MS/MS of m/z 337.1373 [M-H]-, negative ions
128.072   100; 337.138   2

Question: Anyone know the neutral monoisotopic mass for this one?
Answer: 338.1442
Question: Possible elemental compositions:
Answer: C17H20F2N2O3 (+1.1 ppm), C13H19FN8S (+2.5 ppm), C20H19FN2O2 (+4.5 ppm), C12H23FN4O4S (+6.4 ppm); 52 CHNOPSFCl formulas within 10 ppm
Question: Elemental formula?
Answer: C17H20F2N2O3
Question: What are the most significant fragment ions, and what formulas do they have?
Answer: 128.072 C6H10NO2-
Question: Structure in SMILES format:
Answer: O=C(O)C1CCN(C(=O)NCC2(c3ccc(F)cc3F)CC2)CC1
Question: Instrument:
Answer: Bruker timsTOF Pro 2
Question: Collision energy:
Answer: 20 eV
Question: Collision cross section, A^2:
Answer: 173.5
